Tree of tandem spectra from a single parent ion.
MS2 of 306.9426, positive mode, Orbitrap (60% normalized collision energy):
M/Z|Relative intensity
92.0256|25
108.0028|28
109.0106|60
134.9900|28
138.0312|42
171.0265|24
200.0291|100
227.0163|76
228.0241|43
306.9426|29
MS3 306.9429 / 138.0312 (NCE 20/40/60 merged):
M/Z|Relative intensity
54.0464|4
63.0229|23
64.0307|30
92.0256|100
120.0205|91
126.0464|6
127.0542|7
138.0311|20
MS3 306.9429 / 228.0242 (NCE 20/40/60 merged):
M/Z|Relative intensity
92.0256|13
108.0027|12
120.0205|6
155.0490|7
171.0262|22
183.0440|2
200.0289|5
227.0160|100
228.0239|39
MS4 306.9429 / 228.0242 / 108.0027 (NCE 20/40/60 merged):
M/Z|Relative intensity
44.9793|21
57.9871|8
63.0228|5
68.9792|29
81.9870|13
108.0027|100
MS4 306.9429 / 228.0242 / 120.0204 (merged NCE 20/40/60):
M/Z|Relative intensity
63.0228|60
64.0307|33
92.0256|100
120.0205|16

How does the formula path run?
C13H8BrO2S+, minus Br gives C13H8O2S+
{"adduct": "[M+H]+", "formula": "C13H7BrO2S", "smiles": "c12cc(Br)ccc1oc(-c1cccs1)cc2=O"}
